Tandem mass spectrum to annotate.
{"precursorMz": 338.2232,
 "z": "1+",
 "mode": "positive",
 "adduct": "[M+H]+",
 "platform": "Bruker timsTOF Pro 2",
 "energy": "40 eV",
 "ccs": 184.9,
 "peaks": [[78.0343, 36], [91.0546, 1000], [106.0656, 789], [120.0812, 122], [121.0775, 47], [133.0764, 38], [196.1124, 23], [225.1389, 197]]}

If [M+H]+ is correct, the neutral compound is 338.2232 - 1.0073 = 337.2159 Da.
Mass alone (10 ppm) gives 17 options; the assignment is C21H27N3O, error +1.5 ppm, RDBE 10.
Assign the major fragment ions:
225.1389 C15H17N2+, loss of C6H11NO
121.0775 C7H9N2+, loss of C14H19NO
120.0812 C8H10N+, loss of C13H18N2O
106.0656 C7H8N+, loss of C14H20N2O
91.0546 C7H7+, loss of C14H21N3O; benzyl/tropylium
Bond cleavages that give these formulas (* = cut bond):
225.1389 *CN(Cc1ccccc1)C(C)c1ccccn1
121.0775 *N(*)C(C)c1ccccn1
120.0812 *CN(*)Cc1ccccc1
106.0656 *C(C)c1ccccn1
The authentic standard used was 2-{benzyl[1-(pyridin-2-yl)ethyl]amino}-N-cyclopentylacetamide, C21H27N3O, SMILES CC(c1ccccn1)N(CC(=O)NC1CCCC1)Cc1ccccc1.
